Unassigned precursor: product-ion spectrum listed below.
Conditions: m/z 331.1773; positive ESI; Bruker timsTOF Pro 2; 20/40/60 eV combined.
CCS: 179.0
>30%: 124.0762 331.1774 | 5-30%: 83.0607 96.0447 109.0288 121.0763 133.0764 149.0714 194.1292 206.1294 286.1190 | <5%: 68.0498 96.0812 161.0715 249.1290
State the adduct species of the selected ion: [M+H]+. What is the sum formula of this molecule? C17H22N4O3. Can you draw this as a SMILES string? CCN1C(=O)CC(CNC(=O)c2ccc(C)o2)C1c1nccn1C.
